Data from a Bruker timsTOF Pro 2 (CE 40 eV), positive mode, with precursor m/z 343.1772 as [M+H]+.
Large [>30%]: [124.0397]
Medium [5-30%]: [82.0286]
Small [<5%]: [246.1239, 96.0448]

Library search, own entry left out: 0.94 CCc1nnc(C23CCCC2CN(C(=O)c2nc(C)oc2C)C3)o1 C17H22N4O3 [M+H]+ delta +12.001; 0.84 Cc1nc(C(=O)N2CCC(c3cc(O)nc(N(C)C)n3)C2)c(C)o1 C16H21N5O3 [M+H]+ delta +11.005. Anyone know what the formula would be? C18H22N4O3. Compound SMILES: Cc1nc(C(=O)N2CC3CCCC3(c3nnc(C4CC4)o3)C2)c(C)o1.
